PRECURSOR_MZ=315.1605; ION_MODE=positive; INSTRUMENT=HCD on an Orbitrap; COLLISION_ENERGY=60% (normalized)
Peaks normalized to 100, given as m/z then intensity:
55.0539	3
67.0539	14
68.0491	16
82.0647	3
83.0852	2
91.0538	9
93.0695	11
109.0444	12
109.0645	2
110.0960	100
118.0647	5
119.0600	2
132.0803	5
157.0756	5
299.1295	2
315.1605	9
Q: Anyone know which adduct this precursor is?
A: [M+H]+
Q: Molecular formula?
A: C17H19FN4O
Q: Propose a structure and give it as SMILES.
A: O=C(Cc1ccc(F)cc1)N1C2CCC1CC(n1cncn1)C2
